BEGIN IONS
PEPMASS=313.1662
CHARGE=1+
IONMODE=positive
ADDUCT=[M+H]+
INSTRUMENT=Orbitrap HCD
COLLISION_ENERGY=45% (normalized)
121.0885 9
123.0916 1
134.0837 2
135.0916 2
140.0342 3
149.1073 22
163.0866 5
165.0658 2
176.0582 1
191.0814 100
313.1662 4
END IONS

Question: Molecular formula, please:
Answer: C17H20N4O2
Question: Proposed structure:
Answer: CCc1cc(N2CCN(c3ccc(C(=O)O)cn3)CC2)ccn1
